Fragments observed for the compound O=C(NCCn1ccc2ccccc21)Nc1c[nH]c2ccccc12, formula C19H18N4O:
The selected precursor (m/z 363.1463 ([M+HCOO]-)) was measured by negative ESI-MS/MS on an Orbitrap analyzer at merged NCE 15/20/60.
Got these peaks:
# MZ, I(rel), label
116.0499, 0.03, C8H6N-
117.0452, 0.18, 
131.0607, 0.45, C8H7N2-
145.0399, 0.04, 
317.1406, 1.00, C19H17N4O-
331.1200, 0.11, 
